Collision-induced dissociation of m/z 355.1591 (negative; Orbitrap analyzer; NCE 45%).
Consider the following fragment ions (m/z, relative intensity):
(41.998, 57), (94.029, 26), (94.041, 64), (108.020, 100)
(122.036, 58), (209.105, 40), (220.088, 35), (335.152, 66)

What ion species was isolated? [M-H]-
State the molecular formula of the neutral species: C16H22F2N4O3
Which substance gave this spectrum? 4,4-difluoro-N-{1-[2-(morpholin-4-yl)-2-oxoethyl]-1H-pyrazol-3-yl}cyclohexane-1-carboxamide
What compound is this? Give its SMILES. O=C(Nc1ccn(CC(=O)N2CCOCC2)n1)C1CCC(F)(F)CC1
